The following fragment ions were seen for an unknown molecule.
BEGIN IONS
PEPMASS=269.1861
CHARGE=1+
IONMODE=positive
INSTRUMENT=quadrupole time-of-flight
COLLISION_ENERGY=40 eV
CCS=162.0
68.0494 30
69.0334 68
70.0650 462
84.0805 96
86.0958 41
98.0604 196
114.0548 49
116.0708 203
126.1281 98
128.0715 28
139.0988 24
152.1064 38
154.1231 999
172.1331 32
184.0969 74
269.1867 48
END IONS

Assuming [M+H]+, subtracting the adduct gives 269.1861 - 1.0073 = 268.1788 Da for the neutral.
Exam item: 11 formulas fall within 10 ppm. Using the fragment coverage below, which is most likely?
C14H24N2O3 +0.5 ppm, 100%
C12H26F2N2S +1.3 ppm, 32%
C8H25N6O2P +4.3 ppm, 84%
C7H21FN8O2 +6.2 ppm, 40%
C12H21FN6 -8.8 ppm, 32%
The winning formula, C14H24N2O3, shows a +0.5 ppm deviation and RDBE 4.
Key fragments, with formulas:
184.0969 C9H14NO3+, loss of C5H11N
154.1231 C9H16NO+, loss of C5H9NO2
126.1281 C8H16N+, loss of C6H9NO3
116.0708 C5H10NO2+, loss of C9H15NO
114.0548 C5H8NO2+, loss of C9H17NO
98.0604 C5H8NO+, loss of C9H17NO2
84.0805 C5H10N+, loss of C9H15NO3
70.0650 C4H8N+, loss of C10H17NO3; pyrrolinium (proline/pyrrolidine immonium)
69.0334 C4H5O+, loss of C10H20N2O2
Fragment-to-structure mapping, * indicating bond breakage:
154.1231 *C(=O)C1CCN(CC(C)C)C1
126.1281 *C1CCN(CC(C)C)C1
116.0708 *N1CCCC1C(=O)O
114.0548 *N1CCCC1C(=O)O
So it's CC(C)CN1CCC(C(=O)N2CCCC2C(=O)O)C1, which fits C14H24N2O3.
